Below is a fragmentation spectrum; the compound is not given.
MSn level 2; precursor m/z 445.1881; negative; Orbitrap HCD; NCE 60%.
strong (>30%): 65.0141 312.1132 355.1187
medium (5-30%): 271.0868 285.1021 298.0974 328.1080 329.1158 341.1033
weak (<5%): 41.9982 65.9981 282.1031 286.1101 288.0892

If [M+HCOO]- is correct, the neutral compound is 445.1881 - 44.9982 = 400.1899 Da.
Got 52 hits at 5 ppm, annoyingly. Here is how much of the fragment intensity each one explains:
C24H24N4O2 -0.1 ppm, 100%
C14H30F2N6OS2 +2.1 ppm, 95%
C19H24F4N4O +3.2 ppm, 95%
C24H24N4O2 was retained as the molecular formula: -0.1 ppm, RDBE 15, best fragment agreement.
Breaking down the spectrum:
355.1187 C21H15N4O2-, loss of C4H10O2
341.1033 C20H13N4O2-, loss of C5H12O2
328.1080 C20H14N3O2-, loss of C5H11NO2
312.1132 C20H14N3O-, loss of C5H11NO3
65.0141 C3HN2-, loss of C22H24N2O4
Proposed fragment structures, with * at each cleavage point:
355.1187 *C1(c2cc(CO)cc(-c3ccccc3)c2)C(C#N)=C(N)Oc2n[nH]c(C)c21
341.1033 *c1[nH]nc2c1C(*)(c1cc(CO)cc(-c3ccccc3)c1)C(C#N)=C(N)O2
328.1080 *C1=C(N)Oc2n[nH]c(C)c2C1(*)c1cc(CO)cc(-c2ccccc2)c1
65.0141 *C(N)=C(*)C#N
The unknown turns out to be SHIN1; its formula is C24H24N4O2 and its SMILES is Cc1[nH]nc2c1C(c1cc(CO)cc(-c3ccccc3)c1)(C(C)C)C(C#N)=C(N)O2.
